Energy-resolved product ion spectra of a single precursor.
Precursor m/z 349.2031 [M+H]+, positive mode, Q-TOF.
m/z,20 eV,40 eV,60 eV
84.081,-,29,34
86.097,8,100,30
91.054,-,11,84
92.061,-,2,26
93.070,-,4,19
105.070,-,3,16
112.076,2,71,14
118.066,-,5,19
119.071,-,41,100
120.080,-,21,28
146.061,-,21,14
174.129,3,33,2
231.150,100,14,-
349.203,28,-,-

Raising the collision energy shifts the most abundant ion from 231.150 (C14H19N2O+) to 119.071 (C8H9N+).
Give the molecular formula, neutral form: C21H24N4O. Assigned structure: CN(C(=O)NCc1ccc(Cn2cnc3ccccc32)cc1)C1CCC1.
